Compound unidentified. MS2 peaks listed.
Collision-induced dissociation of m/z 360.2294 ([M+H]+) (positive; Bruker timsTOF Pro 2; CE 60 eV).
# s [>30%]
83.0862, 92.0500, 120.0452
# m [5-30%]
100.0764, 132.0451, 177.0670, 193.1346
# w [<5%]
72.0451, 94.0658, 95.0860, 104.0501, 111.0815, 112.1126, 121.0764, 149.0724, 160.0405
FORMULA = C20H29N3O3
SMILES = CCN(CC)C(=O)c1cccc(NC(=O)CNC(=O)C2CCCCC2)c1
NAME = 3-[2-(cyclohexylformamido)acetamido]-N,N-diethylbenzamide
